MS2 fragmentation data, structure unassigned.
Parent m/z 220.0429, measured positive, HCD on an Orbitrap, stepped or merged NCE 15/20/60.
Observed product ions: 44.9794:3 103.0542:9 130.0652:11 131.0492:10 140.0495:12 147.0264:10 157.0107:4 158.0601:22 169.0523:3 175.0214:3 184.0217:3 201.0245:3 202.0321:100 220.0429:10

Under [M+H]+, neutral M equals 220.0429 - 1.0073 = 219.0356 Da.
6 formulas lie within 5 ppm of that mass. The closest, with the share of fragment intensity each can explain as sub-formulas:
C5H8F3NO5 +0.8 ppm, 63%
C11H9NO2S +1.0 ppm, 100%
C6H12F3NS2 -3.2 ppm, 1%
C8H10FNO3S -4.2 ppm, 6%
C6H10ClN5S +4.9 ppm, 1%
Fragment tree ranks C11H9NO2S first (+1.0 ppm, RDBE 8).
Fragment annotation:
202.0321 C11H8NOS+, loss of water (H2O)
157.0107 C10H5S+, loss of CH5NO2
Compound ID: 5-benzyl-1,3-thiazole-4-carboxylic acid; molecular formula C11H9NO2S; SMILES O=C(O)c1ncsc1Cc1ccccc1
